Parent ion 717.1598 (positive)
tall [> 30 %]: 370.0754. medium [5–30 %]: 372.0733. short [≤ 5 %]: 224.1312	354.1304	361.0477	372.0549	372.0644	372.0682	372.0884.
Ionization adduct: [2M+Na]+
What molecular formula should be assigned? C14H21NO5S2
Assign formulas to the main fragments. 370.0754 C14H21NNaO5S2+
How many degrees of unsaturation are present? 5
MS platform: Bruker timsTOF Pro 2
CE: 40 eV
